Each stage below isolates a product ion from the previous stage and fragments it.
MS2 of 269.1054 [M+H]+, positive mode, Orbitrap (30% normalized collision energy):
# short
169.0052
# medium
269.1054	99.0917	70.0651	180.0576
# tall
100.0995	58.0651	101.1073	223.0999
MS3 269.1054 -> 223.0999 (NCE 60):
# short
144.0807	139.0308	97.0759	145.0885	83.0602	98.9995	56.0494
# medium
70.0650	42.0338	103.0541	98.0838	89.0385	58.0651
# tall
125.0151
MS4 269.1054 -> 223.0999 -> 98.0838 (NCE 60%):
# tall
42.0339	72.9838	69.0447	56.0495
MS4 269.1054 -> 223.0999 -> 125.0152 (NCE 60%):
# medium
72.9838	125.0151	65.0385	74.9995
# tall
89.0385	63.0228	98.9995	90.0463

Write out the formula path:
C13H18ClN2O2+ -(CH2O2)-> C12H16ClN2+ -(C7H6Cl)-> C5H10N2+
C13H18ClN2O2+ -(CH2O2)-> C12H16ClN2+ -(C5H10N2)-> C7H6Cl+
Question: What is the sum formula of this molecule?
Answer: C13H17ClN2O2
Question: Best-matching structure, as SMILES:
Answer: CN1CCN(C(C(=O)O)c2cccc(Cl)c2)CC1
